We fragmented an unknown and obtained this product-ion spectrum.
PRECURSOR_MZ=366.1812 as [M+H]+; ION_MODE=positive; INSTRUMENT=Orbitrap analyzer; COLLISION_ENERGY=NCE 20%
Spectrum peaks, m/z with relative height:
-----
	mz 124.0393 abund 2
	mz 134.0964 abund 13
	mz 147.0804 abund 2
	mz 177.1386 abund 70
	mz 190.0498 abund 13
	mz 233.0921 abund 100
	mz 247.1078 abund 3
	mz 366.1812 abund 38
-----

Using [M+H]+, the arithmetic 366.1812 - 1.0073 gives 365.1739 Da for M.
Only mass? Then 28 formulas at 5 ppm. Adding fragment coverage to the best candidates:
C21H23N3O3 0.0 ppm, 100%
C19H25F2N3S +0.5 ppm, 98%
C13H25ClFN7O2 -0.8 ppm, 99%
C16H26F3N3OS -2.6 ppm, 99%
C18H24FN3O4 -3.2 ppm, 100%
Equal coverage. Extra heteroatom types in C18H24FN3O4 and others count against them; C21H23N3O3 stands (0.0 ppm, RDBE 12).
Assigned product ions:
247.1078 C13H15N2O3+, loss of C8H9N
233.0921 C12H13N2O3+, loss of C9H11N
190.0498 C10H8NO3+, loss of C11H16N2
177.1386 C11H17N2+, loss of C10H7NO3
134.0964 C9H12N+, loss of C12H12N2O3
Each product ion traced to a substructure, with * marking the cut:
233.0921 *CCN(*)C(=O)CC1Oc2ccccc2NC1=O
190.0498 *C(=O)CC1Oc2ccccc2NC1=O
177.1386 *N1CCN(C)CC1c1ccccc1
134.0964 *C(CN(*)C)c1ccccc1
The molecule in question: 2-[2-(4-methyl-2-phenylpiperazin-1-yl)-2-oxoethyl]-3,4-dihydro-2H-1,4-benzoxazin-3-one (C21H23N3O3), SMILES CN1CCN(C(=O)CC2Oc3ccccc3NC2=O)C(c2ccccc2)C1.
